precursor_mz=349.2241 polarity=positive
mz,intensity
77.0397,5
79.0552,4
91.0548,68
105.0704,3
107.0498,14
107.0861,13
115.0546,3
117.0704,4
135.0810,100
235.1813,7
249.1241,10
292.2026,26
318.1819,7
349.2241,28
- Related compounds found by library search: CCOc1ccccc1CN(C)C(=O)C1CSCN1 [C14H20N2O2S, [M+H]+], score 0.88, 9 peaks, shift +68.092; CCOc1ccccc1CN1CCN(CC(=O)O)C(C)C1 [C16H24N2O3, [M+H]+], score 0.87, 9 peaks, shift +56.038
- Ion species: [M+H]+
- Anyone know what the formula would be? C18H28N4O3
- Any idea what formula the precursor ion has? C18H29N4O3+
- Loss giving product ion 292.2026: C2H3NO
- Compound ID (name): 1-(2-{4-[(2-ethoxyphenyl)methyl]-2-methylpiperazin-1-yl}-2-oxoethyl)-3-methylurea
- What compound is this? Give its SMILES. CCOc1ccccc1CN1CCN(C(=O)CNC(=O)NC)C(C)C1
- Which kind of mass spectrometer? Bruker timsTOF Pro 2
- Energy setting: stepped 20/40/60 eV
- Collision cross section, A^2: 182.5
